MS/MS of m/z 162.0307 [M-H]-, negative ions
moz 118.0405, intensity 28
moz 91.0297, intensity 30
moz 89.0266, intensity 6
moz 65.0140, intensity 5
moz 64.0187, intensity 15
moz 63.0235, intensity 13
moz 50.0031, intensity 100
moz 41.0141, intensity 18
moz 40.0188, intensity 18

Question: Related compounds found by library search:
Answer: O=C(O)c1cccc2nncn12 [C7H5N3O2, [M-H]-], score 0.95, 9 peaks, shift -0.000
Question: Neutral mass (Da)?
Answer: 163.0382
Question: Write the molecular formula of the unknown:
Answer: C7H5N3O2
Question: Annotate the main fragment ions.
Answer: 118.0405 C6H4N3-
Question: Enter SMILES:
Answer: c1cc2nncn2cc1C(=O)O
Question: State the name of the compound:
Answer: [1,2,4]triazolo[4,3-a]pyridine-6-carboxylic acid
Question: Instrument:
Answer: Orbitrap ID-X
Question: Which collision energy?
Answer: NCE 60
